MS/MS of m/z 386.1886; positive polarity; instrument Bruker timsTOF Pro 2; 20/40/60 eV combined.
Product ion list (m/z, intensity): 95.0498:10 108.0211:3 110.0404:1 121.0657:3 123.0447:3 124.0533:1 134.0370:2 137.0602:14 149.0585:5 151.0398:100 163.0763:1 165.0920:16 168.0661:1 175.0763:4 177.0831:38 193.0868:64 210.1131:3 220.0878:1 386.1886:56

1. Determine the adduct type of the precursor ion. [M+H]+
2. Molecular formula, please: C21H24FN3O3
3. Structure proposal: n1c(CCNC(=O)c2ccc(OC)cc2OCCC)n(C)c2ccc(F)cc12
